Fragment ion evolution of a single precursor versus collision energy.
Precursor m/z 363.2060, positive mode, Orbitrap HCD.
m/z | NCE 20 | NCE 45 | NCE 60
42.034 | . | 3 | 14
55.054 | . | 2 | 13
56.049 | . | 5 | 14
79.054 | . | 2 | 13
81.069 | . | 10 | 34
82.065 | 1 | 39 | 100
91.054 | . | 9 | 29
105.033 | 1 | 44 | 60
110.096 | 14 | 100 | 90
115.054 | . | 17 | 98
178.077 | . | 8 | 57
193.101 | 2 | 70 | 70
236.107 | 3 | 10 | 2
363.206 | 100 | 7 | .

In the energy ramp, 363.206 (C23H27N2O2+) starts as the base peak and 82.065 (C5H8N+) ends as it.
1. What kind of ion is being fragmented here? [M+H]+
2. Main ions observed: 193.101 C15H13+; 178.077 C14H10+; 115.054 C9H7+; 110.096 C7H12N+; 91.054 C7H7+; 82.065 C5H8N+; 81.069 C6H9+; 79.054 C6H7+
3. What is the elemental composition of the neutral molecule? C23H26N2O2
4. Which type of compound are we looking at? 1-phenyltetrahydroisoquinolines
5. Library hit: Solifenacin
6. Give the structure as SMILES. O=C(OC1CN2CCC1CC2)N1CCc2ccccc2C1c1ccccc1
